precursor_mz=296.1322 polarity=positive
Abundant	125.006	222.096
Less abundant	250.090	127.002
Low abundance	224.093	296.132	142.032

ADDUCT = [M+H]+
FORMULA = C15H21NO3S
FRAGMENTS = 250.090 C13H16NO2S+; 222.096 C12H16NOS+; 125.006 C6H5OS+
RDBE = 6
NAME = ethyl 1-(3-methylthiophene-2-amido)cyclohexane-1-carboxylate
SMILES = CCOC(=O)C1(NC(=O)c2sccc2C)CCCCC1
INSTRUMENT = Bruker timsTOF Pro 2
COLLISION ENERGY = 20 eV
CCS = 164.8
